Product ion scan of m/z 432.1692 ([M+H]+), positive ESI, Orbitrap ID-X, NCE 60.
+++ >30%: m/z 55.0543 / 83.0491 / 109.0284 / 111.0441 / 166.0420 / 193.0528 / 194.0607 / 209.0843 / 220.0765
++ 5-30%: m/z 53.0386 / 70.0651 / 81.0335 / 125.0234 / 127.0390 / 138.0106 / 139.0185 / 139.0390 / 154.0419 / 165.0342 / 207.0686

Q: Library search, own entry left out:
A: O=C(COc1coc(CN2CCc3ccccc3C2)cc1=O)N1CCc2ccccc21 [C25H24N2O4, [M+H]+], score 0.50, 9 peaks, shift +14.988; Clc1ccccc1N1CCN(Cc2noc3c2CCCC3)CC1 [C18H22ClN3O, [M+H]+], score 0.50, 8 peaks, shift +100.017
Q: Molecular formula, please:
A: C22H26ClN3O4
Q: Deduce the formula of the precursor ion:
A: C22H27ClN3O4+
Q: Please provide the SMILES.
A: O=C(COc1coc(CN2CCN(c3cccc(Cl)c3)CC2)cc1=O)N1CCCC1
